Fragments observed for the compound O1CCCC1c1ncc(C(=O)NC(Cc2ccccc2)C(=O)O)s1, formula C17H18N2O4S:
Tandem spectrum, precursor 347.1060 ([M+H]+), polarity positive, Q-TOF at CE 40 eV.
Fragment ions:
86.006 7
120.081 7
123.014 18
126.038 9
136.022 29
137.029 25
138.001 28
138.038 66
152.017 10
154.032 11
155.040 10
164.017 7
182.028 18
192.035 24
231.059 18
271.090 22
283.090 100
285.092 8
301.101 32
347.107 6
Ion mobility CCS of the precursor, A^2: 184.1
